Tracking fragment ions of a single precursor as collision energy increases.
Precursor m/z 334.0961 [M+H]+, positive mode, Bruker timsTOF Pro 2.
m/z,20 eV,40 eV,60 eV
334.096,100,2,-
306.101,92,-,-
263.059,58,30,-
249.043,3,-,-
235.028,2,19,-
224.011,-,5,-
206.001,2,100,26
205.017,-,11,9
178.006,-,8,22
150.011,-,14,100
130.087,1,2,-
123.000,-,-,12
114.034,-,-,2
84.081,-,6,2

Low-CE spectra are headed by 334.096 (C16H17ClN3O3+); high-CE spectra are headed by 150.011 (C8H5ClN+).
Fragmentation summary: 306.101 C15H17ClN3O2+, 263.059 C13H12ClN2O2+, 235.028 C11H8ClN2O2+, 206.001 C10H5ClNO2+, 205.017 C10H6ClN2O+, 178.006 C9H5ClNO+, 150.011 C8H5ClN+
Suggest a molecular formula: C16H16ClN3O3
Deduced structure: CC1C(=O)NCCCN1C(=O)c1coc(-c2ccccc2Cl)n1
